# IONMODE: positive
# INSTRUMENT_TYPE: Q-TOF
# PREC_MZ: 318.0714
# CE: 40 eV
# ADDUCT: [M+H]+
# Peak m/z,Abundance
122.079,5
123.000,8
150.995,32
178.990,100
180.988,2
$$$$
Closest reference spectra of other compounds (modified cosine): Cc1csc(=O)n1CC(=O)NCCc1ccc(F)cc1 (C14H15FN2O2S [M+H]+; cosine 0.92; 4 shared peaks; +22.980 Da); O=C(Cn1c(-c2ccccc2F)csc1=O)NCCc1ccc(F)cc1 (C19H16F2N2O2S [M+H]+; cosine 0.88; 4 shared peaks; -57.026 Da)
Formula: C14H14ClF2NO3
Annotate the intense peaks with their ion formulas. 122.079 C5H10F2N+
How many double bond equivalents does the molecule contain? 7
Structural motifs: amide; alcohol; benzene ring; furan; aryl chloride
Canonical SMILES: CC(O)CN(CC(F)F)C(=O)c1ccc(Cl)c2occc12
